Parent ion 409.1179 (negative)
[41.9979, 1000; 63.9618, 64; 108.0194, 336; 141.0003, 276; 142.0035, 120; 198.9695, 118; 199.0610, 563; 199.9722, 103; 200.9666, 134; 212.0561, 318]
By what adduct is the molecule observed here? [M+Cl]-. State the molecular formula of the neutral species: C20H18N6O2. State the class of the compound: Benzenoids > Benzene and substituted derivatives > Anilides. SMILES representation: c1c(C)ccc(C)c1NC(=O)Cn1cnc(-c2noc(-c3ccncc3)n2)c1. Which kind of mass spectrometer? Orbitrap ID-X. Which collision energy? 60% (normalized).
